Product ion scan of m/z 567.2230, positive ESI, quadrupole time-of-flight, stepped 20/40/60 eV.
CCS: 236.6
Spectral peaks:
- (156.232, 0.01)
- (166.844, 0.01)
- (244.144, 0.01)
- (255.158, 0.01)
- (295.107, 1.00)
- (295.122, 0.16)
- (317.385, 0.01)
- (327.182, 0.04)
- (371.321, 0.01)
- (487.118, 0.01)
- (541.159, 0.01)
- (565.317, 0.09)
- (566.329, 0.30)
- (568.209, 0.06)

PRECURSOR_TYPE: [2M+Na]+
MolecularFormula: C15H16N2O3
Give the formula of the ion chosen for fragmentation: C30H32N4NaO6+
From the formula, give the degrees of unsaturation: 9
